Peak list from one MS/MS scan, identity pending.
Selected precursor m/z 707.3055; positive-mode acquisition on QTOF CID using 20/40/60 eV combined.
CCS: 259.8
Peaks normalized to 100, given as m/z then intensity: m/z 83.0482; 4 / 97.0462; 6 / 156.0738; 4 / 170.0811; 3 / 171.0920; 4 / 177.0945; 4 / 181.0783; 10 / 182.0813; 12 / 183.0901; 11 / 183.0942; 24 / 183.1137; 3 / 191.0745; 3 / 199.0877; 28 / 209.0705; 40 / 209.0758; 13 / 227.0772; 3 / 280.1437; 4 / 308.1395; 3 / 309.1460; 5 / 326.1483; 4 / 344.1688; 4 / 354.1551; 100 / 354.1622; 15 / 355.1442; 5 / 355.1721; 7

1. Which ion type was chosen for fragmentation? [2M+H]+
2. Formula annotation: C18H19N5O3
3. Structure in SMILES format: Cc1c(C(=O)NCC2(O)CCOC2)nnn1-c1cccc2cccnc12
